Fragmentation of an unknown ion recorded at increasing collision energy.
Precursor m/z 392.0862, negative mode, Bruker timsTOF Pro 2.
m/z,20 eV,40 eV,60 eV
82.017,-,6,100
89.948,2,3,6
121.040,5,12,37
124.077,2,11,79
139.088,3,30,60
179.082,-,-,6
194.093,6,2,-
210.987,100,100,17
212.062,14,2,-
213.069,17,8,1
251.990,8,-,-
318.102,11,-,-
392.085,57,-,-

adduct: [M-H]-
fragments: 213.069 C9H13N2O2S-, 139.088 C7H11N2O-, 124.077 C7H10NO-, 121.040 C6H5N2O-
formula: C16H19N5O3S2
smiles: CC(C)(C)c1cc(NC(=O)CSc2nnc(NCc3ccco3)s2)on1
